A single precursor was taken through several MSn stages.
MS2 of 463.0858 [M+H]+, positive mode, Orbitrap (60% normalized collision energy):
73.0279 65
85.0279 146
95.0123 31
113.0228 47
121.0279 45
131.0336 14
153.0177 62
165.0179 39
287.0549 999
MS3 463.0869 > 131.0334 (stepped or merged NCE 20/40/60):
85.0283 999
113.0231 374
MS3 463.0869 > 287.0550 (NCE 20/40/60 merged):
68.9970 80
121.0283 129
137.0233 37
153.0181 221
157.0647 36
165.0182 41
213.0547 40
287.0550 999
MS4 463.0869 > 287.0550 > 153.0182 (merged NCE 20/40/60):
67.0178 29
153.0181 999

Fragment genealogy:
C21H19O12+ -(C16H12O8)-> C5H7O4+
C21H19O12+ -(C6H8O6)-> C15H11O6+
Best-fit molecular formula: C21H18O12. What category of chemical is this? Phenylpropanoids and polyketides / Flavonoids. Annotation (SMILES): O=C(O)C1OC(Oc2c(-c3ccc(O)cc3)oc3cc(O)cc(O)c3c2=O)C(O)C(O)C1O. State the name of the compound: Kaempferol 3-O-glucuronide. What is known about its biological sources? Centella asiatica, Phaseolus vulgaris, Foeniculum vulgare, Centella erecta and others.
